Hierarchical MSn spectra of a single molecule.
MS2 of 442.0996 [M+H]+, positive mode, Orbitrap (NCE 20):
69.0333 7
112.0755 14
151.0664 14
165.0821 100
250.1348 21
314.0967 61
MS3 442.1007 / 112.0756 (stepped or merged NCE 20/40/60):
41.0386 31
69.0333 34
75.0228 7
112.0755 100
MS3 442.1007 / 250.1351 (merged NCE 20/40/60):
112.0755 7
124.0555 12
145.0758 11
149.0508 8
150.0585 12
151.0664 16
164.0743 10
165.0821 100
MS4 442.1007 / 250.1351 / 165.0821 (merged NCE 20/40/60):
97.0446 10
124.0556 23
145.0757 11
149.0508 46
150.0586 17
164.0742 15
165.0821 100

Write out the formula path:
C19H22ClFN3O4S+, minus C13H12ClFN2O3S gives C6H10NO+
C19H22ClFN3O4S+, minus C6H5ClO3S gives C13H17FN3O+, minus C4H7NO gives C9H10FN2+
Q: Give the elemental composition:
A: C19H21ClFN3O4S
Q: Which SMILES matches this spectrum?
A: CN1c2ccc(F)cc2N(CCNC(=O)C(C)(C)Oc2ccc(Cl)cc2)S1(=O)=O
